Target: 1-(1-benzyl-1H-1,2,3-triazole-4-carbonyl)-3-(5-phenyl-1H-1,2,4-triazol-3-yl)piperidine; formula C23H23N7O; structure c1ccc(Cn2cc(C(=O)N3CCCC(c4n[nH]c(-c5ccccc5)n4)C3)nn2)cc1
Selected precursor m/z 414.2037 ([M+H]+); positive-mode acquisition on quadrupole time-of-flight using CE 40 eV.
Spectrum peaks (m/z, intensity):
{"peaks": [[91.055,100],[158.061,11],[160.078,15],[172.088,9],[198.103,8],[200.119,10],[227.130,45],[229.145,11],[236.119,11],[266.140,7],[279.125,10],[386.198,19]]}
